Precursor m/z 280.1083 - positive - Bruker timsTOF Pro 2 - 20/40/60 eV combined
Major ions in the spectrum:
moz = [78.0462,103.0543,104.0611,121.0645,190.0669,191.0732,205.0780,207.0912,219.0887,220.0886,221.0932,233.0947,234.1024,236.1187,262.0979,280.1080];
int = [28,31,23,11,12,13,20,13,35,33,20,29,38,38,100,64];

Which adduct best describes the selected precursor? [M+H-CH3OH]+
Exercise: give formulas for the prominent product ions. 262.0979 C16H12N3O+; 236.1187 C15H14N3+; 234.1024 C15H12N3+; 233.0947 C15H11N3+; 220.0886 C14H10N3+; 104.0611 C8H8+; 103.0543 C8H7+; 78.0462 C6H6+
What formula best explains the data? C17H17N3O3
What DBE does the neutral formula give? 11
Elucidated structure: COCc1cccc(CNc2ccc3[nH]nc(C(=O)O)c3c2)c1
